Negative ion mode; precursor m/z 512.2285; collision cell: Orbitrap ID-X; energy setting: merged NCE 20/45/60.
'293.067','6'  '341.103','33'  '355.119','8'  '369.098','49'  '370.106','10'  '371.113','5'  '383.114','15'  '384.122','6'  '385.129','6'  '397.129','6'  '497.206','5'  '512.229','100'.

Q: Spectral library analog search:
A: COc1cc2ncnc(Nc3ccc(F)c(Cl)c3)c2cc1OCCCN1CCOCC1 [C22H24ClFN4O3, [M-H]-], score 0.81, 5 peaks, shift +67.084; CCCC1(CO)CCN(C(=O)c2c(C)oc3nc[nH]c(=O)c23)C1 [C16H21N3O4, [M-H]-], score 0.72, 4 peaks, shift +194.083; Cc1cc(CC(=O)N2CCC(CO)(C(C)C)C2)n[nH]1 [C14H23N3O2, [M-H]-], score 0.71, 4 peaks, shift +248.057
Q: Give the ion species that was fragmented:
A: [M-H]-
Q: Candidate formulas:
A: C20H37ClFN5O7 (-1.5 ppm), C26H41Cl2N3OS (+2.0 ppm), C17H37ClF4N7O2P (-2.6 ppm), C29H31N5O4 (-3.6 ppm), C16H32F5N7O6 (+4.6 ppm); 116 CHNOPSFCl formulas within 5 ppm
Q: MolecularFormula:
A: C29H31N5O4
Q: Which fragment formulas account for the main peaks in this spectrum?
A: 397.129 C23H17N4O3-; 383.114 C22H15N4O3-; 369.098 C21H13N4O3-; 355.119 C21H15N4O2-; 341.103 C20H13N4O2-
Q: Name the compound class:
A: Benzene and substituted derivatives / Anilides
Q: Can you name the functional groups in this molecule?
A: amide; methoxy; tertiary amine; aniline nitrogen; benzene ring; morpholine; pyrimidine
Q: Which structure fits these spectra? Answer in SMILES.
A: COc1cc2c(Nc3ccc(NC(=O)c4ccccc4)cc3)ncnc2cc1OCCCN1CCOCC1
